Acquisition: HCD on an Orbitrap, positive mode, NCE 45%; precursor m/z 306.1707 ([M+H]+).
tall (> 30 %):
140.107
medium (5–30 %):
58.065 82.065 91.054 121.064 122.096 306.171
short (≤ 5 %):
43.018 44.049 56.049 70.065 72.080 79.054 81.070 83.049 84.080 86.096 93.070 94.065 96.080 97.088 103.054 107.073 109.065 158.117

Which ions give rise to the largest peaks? 140.107 C8H14NO+, 122.096 C8H12N+, 91.054 C7H7+. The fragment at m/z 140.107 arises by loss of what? C9H10O3. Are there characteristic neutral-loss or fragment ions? 91.054 = benzyl/tropylium. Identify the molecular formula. C17H23NO4. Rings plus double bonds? 7. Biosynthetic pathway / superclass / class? Alkaloids; Ornithine alkaloids; Tropane alkaloids. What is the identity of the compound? anisodamine. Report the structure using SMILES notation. CN1C2CC(OC(=O)C(CO)c3ccccc3)CC1C(O)C2. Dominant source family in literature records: Solanaceae.
